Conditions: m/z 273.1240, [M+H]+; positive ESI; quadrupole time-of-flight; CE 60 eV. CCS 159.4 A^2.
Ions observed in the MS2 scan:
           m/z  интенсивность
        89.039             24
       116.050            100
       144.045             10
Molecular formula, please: C15H16N2O3
Connectivity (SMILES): c1cc(C(=O)N2CCCC(C(=O)O)C2)cc2cc[nH]c12
Compound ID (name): 1-(1H-indole-5-carbonyl)piperidine-3-carboxylic acid
